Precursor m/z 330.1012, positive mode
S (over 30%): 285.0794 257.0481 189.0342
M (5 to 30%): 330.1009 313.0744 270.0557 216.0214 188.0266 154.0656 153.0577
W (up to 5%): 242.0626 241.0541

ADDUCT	[M+H]+
NEUTRAL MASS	329.0931
FORMULA	C17H16ClN3O2
PRECURSOR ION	C17H17ClN3O2+
FRAGMENTS	285.0794 C16H14ClN2O+; 257.0481 C14H10ClN2O+; 216.0214 C12H7ClNO+; 188.0266 C11H7ClN+; 154.0656 C11H8N+
SMILES	NC(=O)C1(NC(=O)c2cncc(-c3ccc(Cl)cc3)c2)CCC1
INSTRUMENT	Bruker timsTOF Pro 2
COLLISION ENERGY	stepped 20/40/60 eV
CCS	186.1
